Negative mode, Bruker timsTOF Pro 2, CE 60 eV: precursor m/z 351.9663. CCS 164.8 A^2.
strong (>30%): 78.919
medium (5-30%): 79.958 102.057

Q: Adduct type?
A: [M-H]-
Q: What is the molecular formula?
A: C11H13BrFNO4S
Q: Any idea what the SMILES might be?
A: CC(C(=O)O)N(C)S(=O)(=O)Cc1ccc(Br)c(F)c1
Q: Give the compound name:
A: 2-[N-methyl(4-bromo-3-fluorophenyl)methanesulfonamido]propanoic acid
